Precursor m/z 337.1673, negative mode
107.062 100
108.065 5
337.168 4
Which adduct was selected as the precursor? [M-H]-. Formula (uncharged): C19H22N4O2. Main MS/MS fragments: 107.062 C6H7N2-. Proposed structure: Cc1cnccc1NC(=O)NCC1CC(=O)N(Cc2ccccc2)C1. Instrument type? Bruker timsTOF Pro 2. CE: 20/40/60 eV combined. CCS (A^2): 184.8.
